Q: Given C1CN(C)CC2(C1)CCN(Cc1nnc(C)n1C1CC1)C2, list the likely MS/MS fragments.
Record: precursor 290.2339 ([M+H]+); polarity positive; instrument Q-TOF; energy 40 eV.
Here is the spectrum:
94.0652[4]
96.0809[2]
110.0961[4]
122.0969[12]
124.1126[100]
167.1551[25]
Ion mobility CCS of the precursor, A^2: 167.8
